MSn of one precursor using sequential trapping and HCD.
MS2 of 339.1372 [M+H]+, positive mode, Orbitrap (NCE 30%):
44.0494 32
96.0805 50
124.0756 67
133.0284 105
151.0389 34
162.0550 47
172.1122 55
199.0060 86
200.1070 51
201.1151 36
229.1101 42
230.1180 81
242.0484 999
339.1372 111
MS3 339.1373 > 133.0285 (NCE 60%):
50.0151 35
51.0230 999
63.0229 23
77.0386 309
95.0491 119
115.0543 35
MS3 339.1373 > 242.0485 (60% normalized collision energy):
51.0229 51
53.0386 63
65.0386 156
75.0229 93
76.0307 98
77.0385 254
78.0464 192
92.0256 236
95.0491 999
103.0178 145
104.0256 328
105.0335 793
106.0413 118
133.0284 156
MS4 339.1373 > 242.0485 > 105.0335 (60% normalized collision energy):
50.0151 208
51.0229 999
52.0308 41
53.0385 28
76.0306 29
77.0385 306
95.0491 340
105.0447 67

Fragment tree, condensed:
C16H23N2O4S+ -(C8H18N2O2S)-> C8H5O2+
C16H23N2O4S+ -(C6H11N)-> C10H12NO4S+ -(C3H7NO3S)-> C7H5O+
Q: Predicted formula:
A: C16H22N2O4S
Q: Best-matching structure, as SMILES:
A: C=C1CCN(C(=O)c2ccc(OC)c(S(=O)(=O)N(C)C)c2)CC1
